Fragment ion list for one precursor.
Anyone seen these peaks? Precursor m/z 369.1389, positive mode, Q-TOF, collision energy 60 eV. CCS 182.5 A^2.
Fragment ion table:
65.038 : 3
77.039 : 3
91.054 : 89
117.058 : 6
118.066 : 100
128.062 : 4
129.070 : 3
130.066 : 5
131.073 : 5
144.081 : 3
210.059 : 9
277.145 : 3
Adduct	[M+K]+
Neutral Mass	330.1744
Precursor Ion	C19H23FKN2O2+
Fragments	118.066 C8H8N+, 117.058 C8H7N+, 91.054 C7H7+
Formula	C19H23FN2O2
Groups	amide, tertiary amine, benzene ring, piperidine, furan, aryl fluoride
Smiles	Cc1ccc(F)cc1C(=O)N(Cc1ccco1)C1CCN(C)CC1
Name	5-fluoro-N-[(furan-2-yl)methyl]-2-methyl-N-(1-methylpiperidin-4-yl)benzamide
